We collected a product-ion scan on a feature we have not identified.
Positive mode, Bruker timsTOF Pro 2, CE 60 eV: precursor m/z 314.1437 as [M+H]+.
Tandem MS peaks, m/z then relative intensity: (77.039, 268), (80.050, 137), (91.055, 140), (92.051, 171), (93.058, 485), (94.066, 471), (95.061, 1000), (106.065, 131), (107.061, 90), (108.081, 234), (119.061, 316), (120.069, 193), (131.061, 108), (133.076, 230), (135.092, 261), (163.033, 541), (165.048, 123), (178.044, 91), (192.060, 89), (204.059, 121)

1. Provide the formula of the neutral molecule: C16H19N5S
2. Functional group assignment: aniline nitrogen, pyrrolidine, thiophene, pyrazole, pyrimidine
3. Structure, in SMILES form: n1cc(C2CCCN2c2ncnc3sc(C)c(C)c23)cn1C
